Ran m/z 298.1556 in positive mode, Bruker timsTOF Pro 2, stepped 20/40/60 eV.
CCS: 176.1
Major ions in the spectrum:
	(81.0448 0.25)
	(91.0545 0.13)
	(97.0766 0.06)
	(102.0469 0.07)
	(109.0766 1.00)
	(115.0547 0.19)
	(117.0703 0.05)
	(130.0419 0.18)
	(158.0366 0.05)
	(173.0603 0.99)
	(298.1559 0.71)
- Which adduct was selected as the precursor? [M+H]+
- Determine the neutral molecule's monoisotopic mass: 297.1477
- Give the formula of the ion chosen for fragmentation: C17H20N3O2+
- Which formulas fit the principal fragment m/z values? 173.0603 C11H9O2+; 109.0766 C6H9N2+; 81.0448 C4H5N2+
- The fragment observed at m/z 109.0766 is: C6H9N2+
- Seeing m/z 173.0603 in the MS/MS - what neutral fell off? C6H11N3
- Motif-indicating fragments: 91.0545 = benzyl/tropylium
- Elemental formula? C17H19N3O2
- Double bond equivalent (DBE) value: 10
- Which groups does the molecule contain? amide, benzene ring, furan, imidazole
- Suggested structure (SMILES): CCc1ccc2occ(C(=O)NCc3nccn3CC)c2c1
